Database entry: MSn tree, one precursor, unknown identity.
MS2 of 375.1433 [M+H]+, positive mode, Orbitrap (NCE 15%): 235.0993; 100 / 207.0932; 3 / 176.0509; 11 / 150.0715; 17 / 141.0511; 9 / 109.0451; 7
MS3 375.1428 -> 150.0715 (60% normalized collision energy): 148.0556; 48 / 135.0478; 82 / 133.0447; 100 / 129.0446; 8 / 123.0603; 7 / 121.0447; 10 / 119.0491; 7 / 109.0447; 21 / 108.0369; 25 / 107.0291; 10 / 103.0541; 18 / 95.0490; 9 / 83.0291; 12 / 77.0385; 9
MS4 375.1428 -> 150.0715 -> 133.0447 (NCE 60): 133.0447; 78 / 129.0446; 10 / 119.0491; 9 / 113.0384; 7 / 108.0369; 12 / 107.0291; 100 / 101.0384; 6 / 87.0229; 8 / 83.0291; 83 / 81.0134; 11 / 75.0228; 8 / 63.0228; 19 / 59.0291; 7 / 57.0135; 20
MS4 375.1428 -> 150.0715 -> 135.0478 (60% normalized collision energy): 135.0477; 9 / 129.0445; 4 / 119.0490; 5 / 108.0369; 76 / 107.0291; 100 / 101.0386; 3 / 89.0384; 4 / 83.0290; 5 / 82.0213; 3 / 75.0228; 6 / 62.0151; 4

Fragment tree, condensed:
C19H18F3N4O+ -(C10H9F2N3O)-> C9H9FN+ -(H3N)-> C9H6F+
C19H18F3N4O+ -(C10H9F2N3O)-> C9H9FN+ -(CH3)-> C8H6FN+
1. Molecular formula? C19H17F3N4O
2. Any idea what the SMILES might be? CC(c1ccc(F)c(F)c1)N(C)C(=O)c1cn(Cc2cccc(F)c2)nn1
